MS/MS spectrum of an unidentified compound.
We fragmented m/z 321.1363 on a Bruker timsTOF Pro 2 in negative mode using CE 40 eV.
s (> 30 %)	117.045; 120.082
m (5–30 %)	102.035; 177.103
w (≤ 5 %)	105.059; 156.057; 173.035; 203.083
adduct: [M-H]-
formula: C18H18N4O2
rdbe: 12
groups: amide; benzene ring; pyridine; pyrazole
smiles: CCc1cccc(NC(=O)CNC(=O)c2cnn3ccccc23)c1
